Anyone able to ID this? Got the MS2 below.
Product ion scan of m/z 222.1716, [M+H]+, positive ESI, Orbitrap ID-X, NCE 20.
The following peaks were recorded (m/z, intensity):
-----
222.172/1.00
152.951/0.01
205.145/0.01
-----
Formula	C11H19N5
Smiles	c1(N2CCC(N)C2)cc(C(C)C)nc(N)n1
